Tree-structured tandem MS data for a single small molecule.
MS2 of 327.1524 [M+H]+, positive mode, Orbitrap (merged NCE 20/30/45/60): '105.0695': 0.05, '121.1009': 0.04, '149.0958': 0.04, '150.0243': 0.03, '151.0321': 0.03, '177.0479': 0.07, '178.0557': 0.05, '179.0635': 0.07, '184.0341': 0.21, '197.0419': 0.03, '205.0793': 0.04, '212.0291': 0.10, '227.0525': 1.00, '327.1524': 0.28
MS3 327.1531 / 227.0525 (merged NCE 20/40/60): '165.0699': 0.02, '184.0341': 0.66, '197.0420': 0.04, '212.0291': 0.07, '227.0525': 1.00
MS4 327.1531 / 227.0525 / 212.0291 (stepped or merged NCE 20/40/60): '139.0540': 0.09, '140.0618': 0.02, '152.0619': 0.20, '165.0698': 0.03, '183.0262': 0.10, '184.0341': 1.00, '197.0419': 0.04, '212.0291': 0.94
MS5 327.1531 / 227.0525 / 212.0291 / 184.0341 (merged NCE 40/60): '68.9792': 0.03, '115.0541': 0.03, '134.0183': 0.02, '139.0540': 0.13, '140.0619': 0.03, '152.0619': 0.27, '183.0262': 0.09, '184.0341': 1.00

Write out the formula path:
C19H23N2OS+, minus C5H12N2 gives C14H11OS+, minus CH3 gives C13H8OS+, minus CO gives C12H8S+
Q: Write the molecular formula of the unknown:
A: C19H22N2OS
Q: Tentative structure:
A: Cc1ccc(Sc2ccccc2C(=O)N2CCN(C)CC2)cc1
